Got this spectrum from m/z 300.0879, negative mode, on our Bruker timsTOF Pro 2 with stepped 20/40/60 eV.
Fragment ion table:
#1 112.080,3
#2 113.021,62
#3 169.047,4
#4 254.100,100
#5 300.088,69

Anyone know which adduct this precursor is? [M-H]-
Which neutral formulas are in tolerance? C8H17ClFN5O4 (-0.4 ppm), C14H17F2NO2S (+1.2 ppm), C10H16N5O4P (+3.9 ppm), C10H24NO3PS2 (+5.5 ppm), C11H19Cl2F2N3 (+9.2 ppm); 39 CHNOPSFCl formulas within 10 ppm
Molecular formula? C14H17F2NO2S
Count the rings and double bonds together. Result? 6
Connectivity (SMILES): CSC(C)C(=O)NC1CCOC1c1ccc(F)c(F)c1
